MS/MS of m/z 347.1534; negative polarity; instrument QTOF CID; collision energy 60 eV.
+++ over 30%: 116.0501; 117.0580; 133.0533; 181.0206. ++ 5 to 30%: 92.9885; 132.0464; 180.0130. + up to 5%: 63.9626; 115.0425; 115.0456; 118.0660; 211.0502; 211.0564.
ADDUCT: [M-H]-
FORMULA: C17H24N4O2S
SMILES: CNS(=O)(=O)c1ccc2c(c1)CCN2Cc1c[nH]nc1C(C)(C)C
NAME: 1-[(3-tert-butyl-1H-pyrazol-4-yl)methyl]-N-methyl-2,3-dihydro-1H-indole-5-sulfonamide
